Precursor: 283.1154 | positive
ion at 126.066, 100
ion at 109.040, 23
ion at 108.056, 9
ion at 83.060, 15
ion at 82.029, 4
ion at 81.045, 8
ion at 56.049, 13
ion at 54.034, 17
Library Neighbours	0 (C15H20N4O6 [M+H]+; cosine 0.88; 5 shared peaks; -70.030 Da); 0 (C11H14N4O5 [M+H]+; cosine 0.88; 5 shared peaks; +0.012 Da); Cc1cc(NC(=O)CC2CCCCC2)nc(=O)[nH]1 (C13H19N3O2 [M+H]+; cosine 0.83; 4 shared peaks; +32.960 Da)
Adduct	[M+H]+
Formula	C10H14N6O4
Precursor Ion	C10H15N6O4+
Smiles	Cc1cn(C2OC(CO)C(N=[N+]=[N-])C2O)c(=O)nc1N
Instrument	Orbitrap ID-X, MSn scans merged into one pseudo-MS2
Collision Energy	merged NCE 15/20/40/60
